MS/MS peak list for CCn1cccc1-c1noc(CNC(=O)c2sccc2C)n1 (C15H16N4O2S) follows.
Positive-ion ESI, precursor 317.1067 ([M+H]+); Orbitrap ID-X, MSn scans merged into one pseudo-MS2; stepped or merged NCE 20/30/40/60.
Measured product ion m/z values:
strong (>30%): 53.0385 125.0054 [C6H5OS+]
medium (5-30%): 44.9794 80.0493 [C5H6N+] 95.0728 [C6H9N+] 97.0105 [C5H5S+] 136.0868 [C7H10N3+] 154.0319 [C7H8NOS+] 182.0269
weak (<5%): 67.0415 [C4H5N+] 68.9793 107.0477 [C5H5N3+] 317.1053 [C15H17N4O2S+]
